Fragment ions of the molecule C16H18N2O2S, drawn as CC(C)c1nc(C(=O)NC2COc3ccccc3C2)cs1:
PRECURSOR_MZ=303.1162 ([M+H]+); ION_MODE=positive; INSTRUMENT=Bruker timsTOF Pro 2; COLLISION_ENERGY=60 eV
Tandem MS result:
+++ [>30%] | 77.0395; 79.0550; 83.9909; 103.0549; 105.0705; 126.0379; 154.0334
++ [5-30%] | 82.0659; 84.9752; 107.0498; 115.0545
+ [<5%] | 85.0115; 99.0268; 109.0107; 133.0653; 136.0217
